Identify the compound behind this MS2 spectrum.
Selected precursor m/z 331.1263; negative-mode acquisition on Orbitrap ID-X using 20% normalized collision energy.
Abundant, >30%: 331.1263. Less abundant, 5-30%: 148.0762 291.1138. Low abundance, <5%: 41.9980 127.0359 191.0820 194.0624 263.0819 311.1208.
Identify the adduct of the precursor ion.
[M-H]-
What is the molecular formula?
C18H18F2N2O2
Structural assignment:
O=C(NCCc1cccc(F)c1F)c1cc(=O)[nH]c2c1CCCC2
